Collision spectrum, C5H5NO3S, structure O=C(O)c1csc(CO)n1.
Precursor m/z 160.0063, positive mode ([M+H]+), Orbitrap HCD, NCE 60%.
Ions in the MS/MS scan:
44.979/32
56.979/100
83.990/52 <C3H2NS+>
129.996/25 <C4H4NO2S+>
160.006/32 <C5H6NO3S+>
